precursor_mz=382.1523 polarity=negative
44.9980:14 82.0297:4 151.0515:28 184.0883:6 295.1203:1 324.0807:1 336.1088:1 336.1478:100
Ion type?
[M+HCOO]-
Formulas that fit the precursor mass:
C18H19N5O2 (+0.7 ppm), C12H24ClF4N3O (-0.9 ppm), C12H25Cl2N7 (-2.2 ppm), C17H23NO6 (+4.6 ppm); 19 CHNOPSFCl formulas within 5 ppm
Q: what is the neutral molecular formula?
C18H19N5O2
Formula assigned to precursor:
C19H20N5O4-
Resolved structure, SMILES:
Cc1oncc1C(=O)NCCn1nc(-c2ccccn2)cc1C1CC1
Instrument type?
Orbitrap ID-X
Collision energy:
NCE 20
